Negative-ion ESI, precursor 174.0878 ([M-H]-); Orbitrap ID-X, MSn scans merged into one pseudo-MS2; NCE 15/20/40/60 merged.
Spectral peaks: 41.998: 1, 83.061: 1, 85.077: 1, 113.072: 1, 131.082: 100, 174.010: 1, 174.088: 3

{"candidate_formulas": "C6H13N3O3 (-3.5 ppm)", "formula": "C6H13N3O3", "fragments": "131.082 C5H11N2O2-", "neutral_losses": "CHNO (isocyanic acid) to 131.082", "class": "Amino acids, peptides, and analogues", "np_class": "Amino acids and Peptides > Small peptides > Aminoacids", "name": "L-citrulline", "smiles": "NC(=O)NCCCC(N)C(=O)O", "reported_from": "Caenorhabditis elegans, Homo sapiens, Escherichia coli, Allium sativum and 1 more"}
